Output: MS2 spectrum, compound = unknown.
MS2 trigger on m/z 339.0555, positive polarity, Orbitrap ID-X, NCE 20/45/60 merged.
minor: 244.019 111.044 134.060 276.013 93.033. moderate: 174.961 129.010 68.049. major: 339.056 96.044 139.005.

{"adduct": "[M+H]+", "formula": "C15H15ClN2O3S", "smiles": "O=S(=O)(c1ccccc1Cl)N1CC(COc2cccnc2)C1"}
